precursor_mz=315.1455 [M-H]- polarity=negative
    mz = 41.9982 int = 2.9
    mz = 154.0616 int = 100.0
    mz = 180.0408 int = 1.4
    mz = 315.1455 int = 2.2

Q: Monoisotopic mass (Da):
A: 316.1535
Q: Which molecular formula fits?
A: C16H20N4O3
Q: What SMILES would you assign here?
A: CCc1ccc(NC(=O)NCc2cn(C)c(=O)[nH]c2=O)cc1C
Q: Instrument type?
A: Orbitrap ID-X
Q: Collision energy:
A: NCE 15
